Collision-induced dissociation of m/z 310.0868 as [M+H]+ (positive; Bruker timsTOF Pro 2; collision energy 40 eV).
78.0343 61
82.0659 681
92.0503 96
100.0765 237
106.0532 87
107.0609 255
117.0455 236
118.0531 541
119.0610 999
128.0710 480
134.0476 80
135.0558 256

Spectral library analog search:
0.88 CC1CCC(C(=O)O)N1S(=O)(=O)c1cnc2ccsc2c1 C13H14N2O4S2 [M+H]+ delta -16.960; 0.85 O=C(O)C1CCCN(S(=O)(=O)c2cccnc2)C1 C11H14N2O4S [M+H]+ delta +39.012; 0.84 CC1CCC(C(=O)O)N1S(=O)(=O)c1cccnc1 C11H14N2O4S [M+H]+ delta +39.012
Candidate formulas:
C15H17Cl2N3 (-1.4 ppm), C13H15N3O4S (+3.9 ppm), C15H13F2NO4 (-5.6 ppm), C19H10F3N (+9.7 ppm); 58 CHNOPSFCl formulas within 10 ppm
Best-fit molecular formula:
C13H15N3O4S
Fragment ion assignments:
128.0710 C6H10NO2+, 119.0610 C7H7N2+, 118.0531 C7H6N2+, 100.0765 C5H10NO+, 82.0659 C5H8N+
Structure, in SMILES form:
Cc1ncc(S(=O)(=O)N2CC(C)C(C(=O)O)C2)cc1C#N
Name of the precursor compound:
rac-(3R,4R)-1-[(5-cyano-6-methylpyridin-3-yl)sulfonyl]-4-methylpyrrolidine-3-carboxylic acid
